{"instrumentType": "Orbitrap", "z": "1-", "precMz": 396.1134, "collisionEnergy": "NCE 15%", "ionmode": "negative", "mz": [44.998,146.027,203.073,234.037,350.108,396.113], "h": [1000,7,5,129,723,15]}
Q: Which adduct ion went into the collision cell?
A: [M+HCOO]-
Q: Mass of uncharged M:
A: 351.1165
Q: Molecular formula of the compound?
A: C15H18FN5O2S
Q: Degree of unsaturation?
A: 9
Q: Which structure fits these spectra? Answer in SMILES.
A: O=C(CSc1nnc2n1CCN2c1ccc(F)cc1)NCCOC
